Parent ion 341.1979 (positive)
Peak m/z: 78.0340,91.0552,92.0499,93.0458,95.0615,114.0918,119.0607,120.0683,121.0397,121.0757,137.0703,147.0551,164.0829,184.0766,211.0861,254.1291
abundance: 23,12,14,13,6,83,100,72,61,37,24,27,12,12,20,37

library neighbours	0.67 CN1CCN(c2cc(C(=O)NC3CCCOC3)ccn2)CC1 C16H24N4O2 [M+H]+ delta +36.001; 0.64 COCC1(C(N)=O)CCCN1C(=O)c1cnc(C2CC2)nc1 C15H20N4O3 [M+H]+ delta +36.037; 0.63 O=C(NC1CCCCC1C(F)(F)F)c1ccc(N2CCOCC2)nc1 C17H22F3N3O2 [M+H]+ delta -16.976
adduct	[M+H]+
formula	C19H24N4O2
fragments	120.0683 C7H8N2+; 119.0607 C7H7N2+; 114.0918 C6H12NO+
name	N-(4-methylphenyl)-6-{[2-(2-methylpropanamido)ethyl]amino}pyridine-3-carboxamide
smiles	c1cc(NC(=O)c2ccc(NCCNC(=O)C(C)C)nc2)ccc1C
instrument	Bruker timsTOF Pro 2
collision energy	60 eV
ccs	193.9
